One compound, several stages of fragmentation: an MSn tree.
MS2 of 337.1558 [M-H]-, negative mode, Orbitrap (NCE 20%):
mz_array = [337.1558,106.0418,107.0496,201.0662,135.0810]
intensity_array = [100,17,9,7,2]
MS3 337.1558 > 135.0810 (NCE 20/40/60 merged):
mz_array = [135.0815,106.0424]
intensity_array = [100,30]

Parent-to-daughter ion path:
C20H21N2O3- -(C11H10N2O2)-> C9H11O-
Q: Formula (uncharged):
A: C20H22N2O3
Q: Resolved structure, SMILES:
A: CCOc1ccc(CC(=O)Nc2cccc(N3CCCC3=O)c2)cc1
